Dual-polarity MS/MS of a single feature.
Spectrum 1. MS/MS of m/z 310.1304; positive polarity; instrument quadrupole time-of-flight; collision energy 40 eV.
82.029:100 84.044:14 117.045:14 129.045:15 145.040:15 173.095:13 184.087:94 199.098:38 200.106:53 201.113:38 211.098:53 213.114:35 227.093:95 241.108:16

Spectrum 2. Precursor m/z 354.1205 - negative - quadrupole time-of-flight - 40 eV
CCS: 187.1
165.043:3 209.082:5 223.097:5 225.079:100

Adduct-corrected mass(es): 309.1231 from 310.1304 as [M+H]+, 309.1223 from 354.1205 as [M+HCOO]-.
Neutral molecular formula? C16H15N5O2
Main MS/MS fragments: from the [M+H]+ precursor, 227.093 C12H11N4O+; 211.098 C12H11N4+; 201.113 C11H13N4+; 184.087 C11H10N3+; 82.029 C4H4NO+
Best-matching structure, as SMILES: Cc1cc(C(=O)Nc2cccc(-c3nc(C4CC4)n[nH]3)c2)on1
